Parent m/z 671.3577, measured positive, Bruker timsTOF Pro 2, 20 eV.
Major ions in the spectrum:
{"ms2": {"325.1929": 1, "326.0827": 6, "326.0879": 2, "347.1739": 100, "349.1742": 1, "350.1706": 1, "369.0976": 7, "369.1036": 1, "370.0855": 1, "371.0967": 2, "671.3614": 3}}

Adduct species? [2M+Na]+. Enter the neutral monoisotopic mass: 324.1838. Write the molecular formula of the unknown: C20H24N2O2. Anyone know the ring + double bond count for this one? 10.
